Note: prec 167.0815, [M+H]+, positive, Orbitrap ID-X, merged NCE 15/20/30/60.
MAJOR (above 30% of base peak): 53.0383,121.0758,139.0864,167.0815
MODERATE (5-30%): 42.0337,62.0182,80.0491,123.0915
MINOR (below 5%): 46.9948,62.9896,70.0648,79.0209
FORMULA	C8H10N2O2
SMILES	Cc1nc(C)c(C(=O)O)nc1C
